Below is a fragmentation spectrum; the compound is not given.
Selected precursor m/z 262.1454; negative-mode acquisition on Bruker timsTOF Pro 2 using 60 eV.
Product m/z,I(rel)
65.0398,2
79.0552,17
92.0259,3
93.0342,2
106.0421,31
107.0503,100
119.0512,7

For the [M-H]- case the neutral comes to 262.1454 + 1.0073 = 263.1527 Da.
Exam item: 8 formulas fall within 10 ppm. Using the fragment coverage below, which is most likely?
C8H21N7OS -0.6 ppm, 74%
C15H21NO3 +2.0 ppm, 100%
C9H22N5O2P +5.9 ppm, 93%
C13H18FN5 -7.4 ppm, 96%
C8H18FN7O2 +7.9 ppm, 98%
C15H21NO3 was retained as the molecular formula: +2.0 ppm, RDBE 6, best fragment agreement.
Consistent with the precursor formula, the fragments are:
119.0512 C8H7O-, loss of C7H13NO2
107.0503 C7H7O-, loss of C8H13NO2
106.0421 C7H6O-, loss of C8H14NO2
92.0259 C6H4O-, loss of C9H16NO2
79.0552 C6H7-, loss of C9H13NO3
Give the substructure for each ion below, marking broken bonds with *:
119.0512 *CCc1cccc(O)c1
107.0503 *Cc1cccc(O)c1
106.0421 *Cc1cccc(O)c1
92.0259 *c1cccc(O)c1
Note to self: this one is O=C(CC1CCOCC1)NCCc1cccc(O)c1, C15H21NO3.
